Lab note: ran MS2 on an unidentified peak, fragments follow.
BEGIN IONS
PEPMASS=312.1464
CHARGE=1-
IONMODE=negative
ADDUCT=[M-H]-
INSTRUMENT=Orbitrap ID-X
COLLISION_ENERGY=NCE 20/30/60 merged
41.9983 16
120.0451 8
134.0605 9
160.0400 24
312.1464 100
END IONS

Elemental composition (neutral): C16H19N5O2. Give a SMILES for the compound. CN(C)c1ccnc(CNC(=O)CNC(=O)c2ccccc2)n1.
